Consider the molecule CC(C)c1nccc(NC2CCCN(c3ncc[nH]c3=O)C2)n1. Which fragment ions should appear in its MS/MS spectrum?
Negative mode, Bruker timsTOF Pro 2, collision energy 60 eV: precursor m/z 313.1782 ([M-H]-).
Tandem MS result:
81.034:413 82.018:75 83.025:291 92.026:75 109.028:358 110.036:304 136.088:999 150.104:49
